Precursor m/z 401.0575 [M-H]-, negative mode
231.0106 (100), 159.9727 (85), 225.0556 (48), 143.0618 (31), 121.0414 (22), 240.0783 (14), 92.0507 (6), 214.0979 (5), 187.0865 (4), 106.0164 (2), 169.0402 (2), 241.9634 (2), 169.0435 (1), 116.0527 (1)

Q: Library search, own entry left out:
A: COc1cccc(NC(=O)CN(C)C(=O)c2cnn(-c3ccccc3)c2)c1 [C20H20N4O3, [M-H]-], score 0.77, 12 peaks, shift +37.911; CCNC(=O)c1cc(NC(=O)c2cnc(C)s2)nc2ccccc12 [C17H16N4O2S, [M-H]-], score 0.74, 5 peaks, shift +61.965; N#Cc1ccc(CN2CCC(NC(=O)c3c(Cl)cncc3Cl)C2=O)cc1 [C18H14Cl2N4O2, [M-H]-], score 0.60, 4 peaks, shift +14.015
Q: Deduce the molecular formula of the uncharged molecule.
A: C19H16Cl2N4O2
Q: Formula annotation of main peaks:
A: 231.0106 C9H9Cl2N2O-; 159.9727 C6H4Cl2N-; 143.0618 C9H7N2-
Q: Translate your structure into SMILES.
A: CN(CC(=O)Nc1ccc(Cl)c(Cl)c1)C(=O)c1cnn(-c2ccccc2)c1
Q: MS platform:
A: Bruker timsTOF Pro 2
Q: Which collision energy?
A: 40 eV
Q: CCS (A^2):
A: 191.7
